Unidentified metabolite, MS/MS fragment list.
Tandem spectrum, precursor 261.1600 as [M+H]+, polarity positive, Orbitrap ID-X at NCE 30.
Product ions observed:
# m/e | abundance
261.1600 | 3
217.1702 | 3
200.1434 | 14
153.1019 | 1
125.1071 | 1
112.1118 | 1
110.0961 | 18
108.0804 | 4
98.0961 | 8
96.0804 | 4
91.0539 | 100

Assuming [M+H]+, what neutral mass results? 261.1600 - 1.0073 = 260.1527 Da.
Searched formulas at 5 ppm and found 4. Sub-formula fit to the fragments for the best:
C15H20N2O2 +0.9 ppm, 100%
C8H20N8S -1.7 ppm, 88%
C12H21FN2O3 -3.4 ppm, 26%
The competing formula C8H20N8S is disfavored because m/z 200.1434, explained by C15H20N2O2 as C14H18N+, is not a subformula ion of it.
C15H20N2O2 (+0.9 ppm, RDBE 7) gives the best fit to the product ions.
Which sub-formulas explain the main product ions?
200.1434 C14H18N+, loss of CH3NO2
110.0961 C7H12N+, loss of C8H9NO2
98.0961 C6H12N+, loss of C9H9NO2
96.0804 C6H10N+, loss of C9H11NO2
91.0539 C7H7+, loss of C8H14N2O2; benzyl/tropylium
The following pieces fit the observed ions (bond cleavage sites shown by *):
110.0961 *CC(C)C1(*)CCNC1
98.0961 *C(C)C1(*)CCNC1
96.0804 *C(C)C1(*)CCNC1
91.0539 *Cc1ccccc1
Record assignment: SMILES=CC1CN(C(=O)OCc2ccccc2)C12CCNC2; formula=C15H20N2O2
